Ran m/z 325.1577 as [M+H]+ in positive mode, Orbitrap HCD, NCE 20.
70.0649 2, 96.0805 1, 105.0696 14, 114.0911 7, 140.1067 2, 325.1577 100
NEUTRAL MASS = 324.1508
FORMULA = C16H24N2O3S
FRAGMENTS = 114.0911 C6H12NO+; 105.0696 C8H9+
RDBE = 6
SMILES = O=S(=O)(CCc1ccccc1)NC1CN(C2CCOCC2)C1
